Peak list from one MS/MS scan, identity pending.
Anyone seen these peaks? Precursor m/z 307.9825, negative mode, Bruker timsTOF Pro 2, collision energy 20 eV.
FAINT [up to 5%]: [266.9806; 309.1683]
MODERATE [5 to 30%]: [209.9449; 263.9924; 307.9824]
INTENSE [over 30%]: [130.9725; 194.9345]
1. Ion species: [M-H]-
2. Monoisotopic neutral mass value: 308.9896
3. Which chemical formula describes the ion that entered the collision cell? C10H11ClNO4S2-
4. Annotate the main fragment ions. 209.9449 C5H5ClNO2S2-, 194.9345 C5H4ClO2S2-, 130.9725 C5H4ClS-
5. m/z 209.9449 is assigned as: C5H5ClNO2S2-
6. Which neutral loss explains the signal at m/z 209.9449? C5H6O2
7. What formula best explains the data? C10H12ClNO4S2
8. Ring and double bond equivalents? 5
9. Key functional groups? carboxylic acid; sulfonamide; thiophene; aryl chloride
10. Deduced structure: Cc1cc(S(=O)(=O)NC2CC(C(=O)O)C2)sc1Cl
11. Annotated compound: 3-(5-chloro-4-methylthiophene-2-sulfonamido)cyclobutane-1-carboxylic acid
